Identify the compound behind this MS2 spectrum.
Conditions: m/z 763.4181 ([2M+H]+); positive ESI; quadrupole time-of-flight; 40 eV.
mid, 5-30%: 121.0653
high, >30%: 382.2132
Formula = C22H27N3O3
Smiles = C(C(=O)N(Cc1ccc(OC)cc1)C(CO)C(C)C)c1c[nH]c2ncccc12
